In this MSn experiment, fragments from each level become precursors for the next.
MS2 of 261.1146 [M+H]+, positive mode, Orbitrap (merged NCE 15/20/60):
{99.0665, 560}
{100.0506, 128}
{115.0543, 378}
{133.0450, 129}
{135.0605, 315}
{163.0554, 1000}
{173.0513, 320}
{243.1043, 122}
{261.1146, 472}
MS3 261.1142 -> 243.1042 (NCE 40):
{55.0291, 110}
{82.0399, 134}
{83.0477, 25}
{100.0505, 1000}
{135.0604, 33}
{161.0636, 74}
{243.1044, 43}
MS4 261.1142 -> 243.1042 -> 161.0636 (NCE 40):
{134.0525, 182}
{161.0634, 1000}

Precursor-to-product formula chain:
C13H14FN4O+ -(H2O)-> C13H12FN4+ -(C3H4N3)-> C10H8FN+
- Formula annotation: C13H13FN4O
- Enter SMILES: n1cn[nH]c1CNC(=O)C1CC1c1ccc(F)cc1
